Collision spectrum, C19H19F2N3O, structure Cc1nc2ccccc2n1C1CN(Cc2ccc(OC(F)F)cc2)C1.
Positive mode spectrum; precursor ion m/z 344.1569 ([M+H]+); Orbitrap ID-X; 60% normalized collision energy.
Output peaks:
+++ (over 30%) | 107.0489 [C7H7O+] 109.0392 157.0458 [C8H7F2O+]
++ (5 to 30%) | 86.0960
+ (up to 5%) | 58.0648 [C3H8N+] 171.0491 [C8H7F2NO+]
